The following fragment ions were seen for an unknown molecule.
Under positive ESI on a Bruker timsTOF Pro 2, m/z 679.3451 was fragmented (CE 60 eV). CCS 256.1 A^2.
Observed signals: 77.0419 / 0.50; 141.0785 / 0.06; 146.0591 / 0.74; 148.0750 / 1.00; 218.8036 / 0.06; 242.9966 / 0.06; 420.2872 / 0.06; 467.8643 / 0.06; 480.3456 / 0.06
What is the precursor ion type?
[2M+H]+
Elemental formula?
C18H21N5O2
Output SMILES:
C1CN(C(=O)C2NCCOc3ccccc32)CCN1c1cnccn1
